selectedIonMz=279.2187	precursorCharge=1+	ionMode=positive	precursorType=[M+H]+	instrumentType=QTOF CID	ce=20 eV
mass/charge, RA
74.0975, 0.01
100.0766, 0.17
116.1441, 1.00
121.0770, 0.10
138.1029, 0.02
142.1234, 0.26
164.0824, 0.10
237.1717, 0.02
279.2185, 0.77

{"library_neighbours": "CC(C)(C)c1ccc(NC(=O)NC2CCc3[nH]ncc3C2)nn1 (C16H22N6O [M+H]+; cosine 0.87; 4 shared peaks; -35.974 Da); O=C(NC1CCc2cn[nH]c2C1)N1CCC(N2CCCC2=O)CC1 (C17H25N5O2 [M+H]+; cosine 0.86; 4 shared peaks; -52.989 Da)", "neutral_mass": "278.2107", "formula": "C15H26N4O", "fragments": "164.0824 C8H10N3O+, 142.1234 C8H16NO+, 121.0770 C7H9N2+, 116.1441 C7H18N+, 100.0766 C5H10NO+", "smiles": "CC(C)CN(C(=O)NC1CCc2[nH]ncc2C1)C(C)C"}
